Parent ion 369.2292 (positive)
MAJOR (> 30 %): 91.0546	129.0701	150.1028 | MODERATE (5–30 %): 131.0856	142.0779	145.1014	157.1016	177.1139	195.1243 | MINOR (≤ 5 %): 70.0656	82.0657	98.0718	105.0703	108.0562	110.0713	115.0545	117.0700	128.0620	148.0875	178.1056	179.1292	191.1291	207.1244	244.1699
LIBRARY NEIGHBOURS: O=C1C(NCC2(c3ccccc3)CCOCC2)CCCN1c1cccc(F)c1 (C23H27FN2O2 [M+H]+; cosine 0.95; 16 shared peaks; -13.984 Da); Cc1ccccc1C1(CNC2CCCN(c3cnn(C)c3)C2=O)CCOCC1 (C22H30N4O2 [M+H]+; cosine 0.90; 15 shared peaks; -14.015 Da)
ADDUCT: [M+H]+
NEUTRAL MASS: 368.2212
FORMULA: C21H28N4O2
FRAGMENTS: 195.1243 C9H15N4O+; 177.1139 C9H13N4+; 157.1016 C12H13+; 150.1028 C8H12N3+; 145.1014 C11H13+; 131.0856 C10H11+; 129.0701 C10H9+; 91.0546 C7H7+
SMILES: Cn1cc(N2CCCC(NCC3(c4ccccc4)CCOCC3)C2=O)cn1
NAME: 1-(1-methyl-1H-pyrazol-4-yl)-3-{[(4-phenyloxan-4-yl)methyl]amino}piperidin-2-one
INSTRUMENT: Bruker timsTOF Pro 2
COLLISION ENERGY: 40 eV
CCS: 195.8
